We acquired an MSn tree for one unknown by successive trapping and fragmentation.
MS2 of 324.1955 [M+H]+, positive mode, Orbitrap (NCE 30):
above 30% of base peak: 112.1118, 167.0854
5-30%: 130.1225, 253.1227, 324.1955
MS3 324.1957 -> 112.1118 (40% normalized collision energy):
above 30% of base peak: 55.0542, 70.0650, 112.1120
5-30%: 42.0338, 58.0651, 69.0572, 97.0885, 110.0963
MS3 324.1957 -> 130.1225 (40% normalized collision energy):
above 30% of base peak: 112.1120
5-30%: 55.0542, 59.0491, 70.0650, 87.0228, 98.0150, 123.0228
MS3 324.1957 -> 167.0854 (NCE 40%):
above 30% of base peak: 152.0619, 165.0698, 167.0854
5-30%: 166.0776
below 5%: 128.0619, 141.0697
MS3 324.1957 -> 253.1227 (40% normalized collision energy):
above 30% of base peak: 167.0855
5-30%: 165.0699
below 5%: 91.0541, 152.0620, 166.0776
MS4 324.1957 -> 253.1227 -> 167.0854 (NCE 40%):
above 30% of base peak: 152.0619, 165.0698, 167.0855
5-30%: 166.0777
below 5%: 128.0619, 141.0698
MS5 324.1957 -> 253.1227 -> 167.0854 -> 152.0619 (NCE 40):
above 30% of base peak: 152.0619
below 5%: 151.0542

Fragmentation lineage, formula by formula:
C21H26NO2+ -(C14H12O2)-> C7H14N+
C21H26NO2+ -(C14H10O)-> C7H16NO+
C21H26NO2+ -(C8H15NO2)-> C13H11+
C21H26NO2+ -(C4H9N)-> C17H17O2+ -(C4H6O2)-> C13H11+ -(CH3)-> C12H8+
- Which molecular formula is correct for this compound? C21H25NO2
- Structure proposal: CC(CN1CCCC1)OC(=O)C(c1ccccc1)c1ccccc1
